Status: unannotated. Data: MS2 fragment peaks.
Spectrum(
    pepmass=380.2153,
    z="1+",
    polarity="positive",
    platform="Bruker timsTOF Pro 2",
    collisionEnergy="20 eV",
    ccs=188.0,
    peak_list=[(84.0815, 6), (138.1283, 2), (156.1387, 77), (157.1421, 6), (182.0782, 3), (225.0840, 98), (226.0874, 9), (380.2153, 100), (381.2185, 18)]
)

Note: [M+H]+ assumed; M = 380.2153 - 1.0073 = 379.2080 Da.
45 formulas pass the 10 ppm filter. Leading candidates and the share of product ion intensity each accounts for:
C20H27F2N3O2 +2.3 ppm, 85%
C10H25F4N9O2 +3.4 ppm, 83%
C14H29N5O7 +3.5 ppm, 85%
C13H30N7O4P -4.4 ppm, 43%
C15H30FN5O3S +7.1 ppm, 85%
Product-ion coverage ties C20H27F2N3O2 with C14H29N5O7; formula assigned as C20H27F2N3O2 (+2.3 ppm, RDBE 8).
Proposed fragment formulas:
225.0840 C11H11F2N2O+, loss of C9H17NO
156.1387 C9H18NO+, loss of C11H10F2N2O
84.0815 C5H10N+, loss of C15H18F2N2O2; tetrahydropyridinium (piperidine type)
Fragment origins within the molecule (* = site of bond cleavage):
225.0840 *C(=O)NC1CCN(c2c(F)cccc2F)C1
156.1387 *N1CCCC(OC2CCC2)C1
84.0815 *C1CCCN(*)C1
Identification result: 3-cyclobutoxy-N-[1-(2,6-difluorophenyl)pyrrolidin-3-yl]piperidine-1-carboxamide (C20H27F2N3O2) with SMILES O=C(NC1CCN(c2c(F)cccc2F)C1)N1CCCC(OC2CCC2)C1.
